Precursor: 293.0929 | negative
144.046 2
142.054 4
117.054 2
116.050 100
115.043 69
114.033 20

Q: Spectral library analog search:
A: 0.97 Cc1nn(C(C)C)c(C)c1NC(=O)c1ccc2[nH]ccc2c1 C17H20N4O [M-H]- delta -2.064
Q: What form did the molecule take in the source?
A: [M-H]-
Q: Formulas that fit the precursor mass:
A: C17H14N2O3 (-0.9 ppm), C12H23ClN2S2 (+3.6 ppm), C7H15ClF4N6 (+6.4 ppm), C15H19O4P (-6.5 ppm); 40 CHNOPSFCl formulas within 10 ppm
Q: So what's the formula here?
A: C17H14N2O3
Q: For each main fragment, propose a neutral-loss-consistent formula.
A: 116.050 C8H6N-, 115.043 C8H5N-, 114.033 C8H4N-
Q: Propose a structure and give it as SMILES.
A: Cc1ccc(C(=O)O)cc1NC(=O)c1ccc2cc[nH]c2c1
Q: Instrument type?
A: Bruker timsTOF Pro 2
Q: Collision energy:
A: 60 eV
Q: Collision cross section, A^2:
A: 185.6
